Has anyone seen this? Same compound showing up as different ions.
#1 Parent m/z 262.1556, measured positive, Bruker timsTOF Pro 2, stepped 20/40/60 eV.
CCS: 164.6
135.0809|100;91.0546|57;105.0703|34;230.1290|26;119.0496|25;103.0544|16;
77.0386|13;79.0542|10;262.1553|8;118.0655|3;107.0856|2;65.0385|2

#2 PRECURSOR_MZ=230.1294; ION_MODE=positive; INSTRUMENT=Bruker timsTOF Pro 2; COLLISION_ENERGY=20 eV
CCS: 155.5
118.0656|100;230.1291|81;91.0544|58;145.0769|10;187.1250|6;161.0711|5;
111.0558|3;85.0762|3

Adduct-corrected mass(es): 261.1483 from 262.1556 as [M+H]+, 261.1483 from 230.1294 as [M+H-CH3OH]+.
Anyone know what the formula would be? C14H19N3O2. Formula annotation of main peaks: from the [M+H-CH3OH]+ precursor, 118.0656 C8H8N+; 91.0544 C7H7+. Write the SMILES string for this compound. COCc1ccc(CNc2nnc(C(C)C)o2)cc1. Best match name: N-{[4-(methoxymethyl)phenyl]methyl}-5-(propan-2-yl)-1,3,4-oxadiazol-2-amine.
